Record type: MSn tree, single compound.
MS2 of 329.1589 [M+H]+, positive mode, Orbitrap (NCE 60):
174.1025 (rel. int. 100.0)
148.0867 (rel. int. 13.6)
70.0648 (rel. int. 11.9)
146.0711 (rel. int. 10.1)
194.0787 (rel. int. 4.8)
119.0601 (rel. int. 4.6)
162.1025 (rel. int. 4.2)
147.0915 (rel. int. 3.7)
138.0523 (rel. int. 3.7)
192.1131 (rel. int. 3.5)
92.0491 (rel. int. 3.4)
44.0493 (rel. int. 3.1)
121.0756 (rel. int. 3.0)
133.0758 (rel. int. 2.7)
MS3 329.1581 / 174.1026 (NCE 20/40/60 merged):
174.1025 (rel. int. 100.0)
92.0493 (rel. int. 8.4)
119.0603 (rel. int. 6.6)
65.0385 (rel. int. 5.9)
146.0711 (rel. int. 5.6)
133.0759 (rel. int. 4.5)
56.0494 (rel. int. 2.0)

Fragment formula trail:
C15H20F3N4O+, minus C5H8F3NO gives C10H12N3+
{"formula": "C15H19F3N4O", "smiles": "CN(C(=O)CCC(F)(F)F)C1CN(c2cc3c(nn2)CCC3)C1"}
